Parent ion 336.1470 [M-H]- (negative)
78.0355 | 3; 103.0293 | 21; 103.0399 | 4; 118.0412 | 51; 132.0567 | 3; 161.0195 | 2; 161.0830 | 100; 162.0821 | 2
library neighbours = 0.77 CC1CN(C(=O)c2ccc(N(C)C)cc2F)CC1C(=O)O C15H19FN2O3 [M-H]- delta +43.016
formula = C18H19N5O2
smiles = N#Cc1cccnc1NCCNC(=O)NC1c2ccccc2CC1O
name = 1-{2-[(3-cyanopyridin-2-yl)amino]ethyl}-3-[(1R,2S)-2-hydroxy-2,3-dihydro-1H-inden-1-yl]urea
instrument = Bruker timsTOF Pro 2
collision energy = 60 eV
ccs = 179.5
